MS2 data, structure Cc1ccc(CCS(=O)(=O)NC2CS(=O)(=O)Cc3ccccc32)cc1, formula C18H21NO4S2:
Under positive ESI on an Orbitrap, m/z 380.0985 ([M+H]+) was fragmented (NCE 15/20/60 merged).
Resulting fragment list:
- > 30 %: 91.054,117.070,119.085,181.032,183.047
- 5–30 %: 115.054,116.062,130.077,132.057,134.018,135.026,200.073
